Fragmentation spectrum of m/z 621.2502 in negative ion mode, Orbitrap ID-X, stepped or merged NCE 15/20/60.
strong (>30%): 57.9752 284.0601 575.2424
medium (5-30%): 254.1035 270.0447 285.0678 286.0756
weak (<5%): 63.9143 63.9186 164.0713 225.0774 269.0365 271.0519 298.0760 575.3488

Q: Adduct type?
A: [M+HCOO]-
Q: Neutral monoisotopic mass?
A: 576.2519
Q: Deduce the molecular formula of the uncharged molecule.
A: C30H36N6O4S
Q: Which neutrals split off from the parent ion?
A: CH2O2 (formic acid from the adduct) to 575.2424
Q: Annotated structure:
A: CCOC(=O)c1cccc(NC(=O)CCCCCCCSc2nnc(Cc3nn(C)c(=O)c4ccccc34)n2C)c1
Q: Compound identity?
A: IL-15-IN-1
